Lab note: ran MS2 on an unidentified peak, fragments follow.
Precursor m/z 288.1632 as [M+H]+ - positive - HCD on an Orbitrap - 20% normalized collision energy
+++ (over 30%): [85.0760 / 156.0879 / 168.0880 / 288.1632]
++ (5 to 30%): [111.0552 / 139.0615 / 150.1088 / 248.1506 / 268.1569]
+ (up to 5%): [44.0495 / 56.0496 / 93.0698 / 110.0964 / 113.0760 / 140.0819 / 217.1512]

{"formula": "C12H19F2N5O", "name": "1-[(2,2-difluorocyclohexyl)methyl]-3-(1,5-dimethyl-1H-1,2,3-triazol-4-yl)urea", "smiles": "C1CCC(CNC(=O)Nc2nnn(C)c2C)C(F)(F)C1"}
